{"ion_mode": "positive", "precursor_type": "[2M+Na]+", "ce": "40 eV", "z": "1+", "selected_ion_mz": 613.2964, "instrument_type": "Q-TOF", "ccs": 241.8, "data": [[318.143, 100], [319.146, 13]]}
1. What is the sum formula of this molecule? C14H21N3O4
2. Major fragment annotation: 318.143 C14H21N3NaO4+
